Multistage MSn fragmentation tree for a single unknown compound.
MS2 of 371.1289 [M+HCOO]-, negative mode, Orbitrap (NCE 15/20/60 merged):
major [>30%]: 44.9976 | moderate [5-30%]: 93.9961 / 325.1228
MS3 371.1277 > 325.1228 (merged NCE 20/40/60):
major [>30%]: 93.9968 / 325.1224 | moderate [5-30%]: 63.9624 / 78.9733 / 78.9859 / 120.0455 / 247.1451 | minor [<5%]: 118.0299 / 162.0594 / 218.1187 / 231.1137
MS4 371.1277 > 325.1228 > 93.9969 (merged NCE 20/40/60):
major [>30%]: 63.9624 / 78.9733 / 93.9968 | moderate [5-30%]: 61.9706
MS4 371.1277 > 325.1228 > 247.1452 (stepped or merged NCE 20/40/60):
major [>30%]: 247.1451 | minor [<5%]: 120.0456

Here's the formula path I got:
C16H23N2O6S- -(CH2O2)-> C15H21N2O4S- -(C14H17NO2)-> CH4NO2S-
C16H23N2O6S- -(CH2O2)-> C15H21N2O4S- -(CH2O2S)-> C14H19N2O2-
{"formula": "C15H22N2O4S", "smiles": "COc1ccc(CNC(=O)C2CCN(S(C)(=O)=O)CC2)cc1"}
